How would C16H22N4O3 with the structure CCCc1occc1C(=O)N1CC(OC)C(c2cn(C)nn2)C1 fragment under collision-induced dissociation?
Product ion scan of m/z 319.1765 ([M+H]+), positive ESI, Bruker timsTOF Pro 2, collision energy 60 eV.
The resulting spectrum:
109.0283	100	C6H5O2+
79.0539	84	C6H7+
91.0542	76	C7H7+
137.0595	64	C8H9O2+
81.0697	56	C6H9+
108.0208	56
81.0332	46	C5H5O+
80.0254	44	C3H2N3+
CCS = 173.3
